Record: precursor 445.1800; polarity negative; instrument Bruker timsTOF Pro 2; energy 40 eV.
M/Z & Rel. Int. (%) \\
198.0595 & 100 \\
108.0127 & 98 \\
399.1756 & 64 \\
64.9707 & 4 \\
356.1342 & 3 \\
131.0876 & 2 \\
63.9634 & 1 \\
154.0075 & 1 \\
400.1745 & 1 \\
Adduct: [M+HCOO]-
Neutral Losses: CH2O2 (formic acid from the adduct) to 399.1756
Formula: C22H28N2O3S
Smiles: Cc1ccc(S(=O)(=O)N(C)C)cc1C(=O)NC(C)c1ccc2c(c1)CCCC2
